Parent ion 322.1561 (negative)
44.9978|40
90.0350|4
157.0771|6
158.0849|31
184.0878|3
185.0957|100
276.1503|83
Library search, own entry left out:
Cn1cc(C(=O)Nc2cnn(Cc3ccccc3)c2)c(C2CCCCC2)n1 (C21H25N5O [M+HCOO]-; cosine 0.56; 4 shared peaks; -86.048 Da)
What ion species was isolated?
[M+HCOO]-
What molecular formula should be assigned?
C18H19N3
Fragment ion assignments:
276.1503 C18H18N3-, 185.0957 C11H11N3-, 158.0849 C10H10N2-, 157.0771 C10H9N2-, 90.0350 C6H4N-
Can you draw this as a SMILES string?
Cc1nc(-c2cccc(NCc3ccccc3)c2)[nH]c1C
Instrument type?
Orbitrap ID-X, MSn scans merged into one pseudo-MS2
Collision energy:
stepped or merged NCE 15/20/40/60
